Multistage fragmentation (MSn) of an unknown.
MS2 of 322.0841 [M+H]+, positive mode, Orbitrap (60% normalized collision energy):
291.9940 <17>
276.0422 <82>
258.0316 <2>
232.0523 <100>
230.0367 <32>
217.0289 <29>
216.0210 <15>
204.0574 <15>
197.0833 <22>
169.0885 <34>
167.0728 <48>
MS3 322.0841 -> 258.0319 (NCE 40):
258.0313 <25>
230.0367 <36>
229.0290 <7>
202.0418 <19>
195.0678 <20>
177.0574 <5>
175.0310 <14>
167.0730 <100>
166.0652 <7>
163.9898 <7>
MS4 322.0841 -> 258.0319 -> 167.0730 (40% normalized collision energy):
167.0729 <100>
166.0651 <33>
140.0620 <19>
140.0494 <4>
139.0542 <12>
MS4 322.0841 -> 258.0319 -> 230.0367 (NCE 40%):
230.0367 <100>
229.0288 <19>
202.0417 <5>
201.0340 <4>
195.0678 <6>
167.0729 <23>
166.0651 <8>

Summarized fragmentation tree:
C16H17ClNO4+ -(C2H8O2)-> C14H9ClNO2+ -(C2ClO2)-> C12H9N+
C16H17ClNO4+ -(C2H8O2)-> C14H9ClNO2+ -(CO)-> C13H9ClNO+
Formula: C16H16ClNO4
Smiles: CCOC(=O)c1cc(-c2cc(Cl)ccc2C(=O)O)n(C)c1C
